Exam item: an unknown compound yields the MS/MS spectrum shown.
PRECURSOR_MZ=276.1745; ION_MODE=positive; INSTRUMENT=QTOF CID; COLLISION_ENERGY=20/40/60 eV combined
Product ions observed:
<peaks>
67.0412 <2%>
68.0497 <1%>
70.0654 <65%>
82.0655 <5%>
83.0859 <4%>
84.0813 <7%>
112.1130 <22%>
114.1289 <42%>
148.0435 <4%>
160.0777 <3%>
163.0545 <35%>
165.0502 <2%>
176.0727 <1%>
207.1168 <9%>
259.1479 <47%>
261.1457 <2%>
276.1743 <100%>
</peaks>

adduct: [M+H]+
formula: C12H25N3O2S
smiles: CCC1CCN(S(=O)(=O)N(C)C2CC(N)C2)CC1
